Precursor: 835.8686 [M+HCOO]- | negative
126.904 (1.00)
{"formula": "C18H24I3N3O8", "class": "Benzoic acids and derivatives", "groups": "amide; alcohol; methoxy; benzene ring", "name": "iopromide", "smiles": "COCC(=O)Nc1c(I)c(C(=O)NCC(O)CO)c(I)c(C(=O)N(C)CC(O)CO)c1I", "instrument": "Orbitrap ID-X", "collision_energy": "60% (normalized)"}
